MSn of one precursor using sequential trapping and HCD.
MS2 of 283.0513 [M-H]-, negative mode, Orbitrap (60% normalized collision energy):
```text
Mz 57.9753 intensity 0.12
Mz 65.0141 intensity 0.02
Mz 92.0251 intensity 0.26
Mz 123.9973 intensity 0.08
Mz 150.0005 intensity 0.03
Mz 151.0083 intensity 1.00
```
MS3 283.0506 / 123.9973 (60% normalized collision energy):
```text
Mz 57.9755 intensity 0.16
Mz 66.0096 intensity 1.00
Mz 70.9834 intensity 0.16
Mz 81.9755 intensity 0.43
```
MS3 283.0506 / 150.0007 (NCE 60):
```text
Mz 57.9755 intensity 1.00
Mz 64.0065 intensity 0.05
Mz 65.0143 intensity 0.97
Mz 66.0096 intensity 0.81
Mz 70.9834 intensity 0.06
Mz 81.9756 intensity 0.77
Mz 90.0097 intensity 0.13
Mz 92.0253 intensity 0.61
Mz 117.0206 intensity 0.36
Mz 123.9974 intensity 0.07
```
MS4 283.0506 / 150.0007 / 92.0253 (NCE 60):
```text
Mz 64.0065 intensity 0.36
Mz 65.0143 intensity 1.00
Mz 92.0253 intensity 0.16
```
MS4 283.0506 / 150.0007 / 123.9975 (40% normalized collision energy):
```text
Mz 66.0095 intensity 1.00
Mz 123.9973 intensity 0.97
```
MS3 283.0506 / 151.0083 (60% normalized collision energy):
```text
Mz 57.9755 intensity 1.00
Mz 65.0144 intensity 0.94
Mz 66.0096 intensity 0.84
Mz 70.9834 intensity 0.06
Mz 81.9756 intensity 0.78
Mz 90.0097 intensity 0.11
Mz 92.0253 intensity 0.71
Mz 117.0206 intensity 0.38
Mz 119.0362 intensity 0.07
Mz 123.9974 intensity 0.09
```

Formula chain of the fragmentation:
C10H11N4O4S-, minus C5H9O4 gives C5H2N4S-, minus CN gives C4H2N3S-
C10H11N4O4S-, minus C5H8O4 gives C5H3N4S-
Elemental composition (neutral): C10H12N4O4S. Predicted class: Nucleosides, nucleotides, and analogues / Purine nucleosides. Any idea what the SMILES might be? OC1C(CO)OC(n2cnc3c(=S)nc[nH]c32)C1O. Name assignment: (2R,3S,4R,5R)-2-(hydroxymethyl)-5-(6-sulfanylpurin-9-yl)oxolane-3,4-diol.
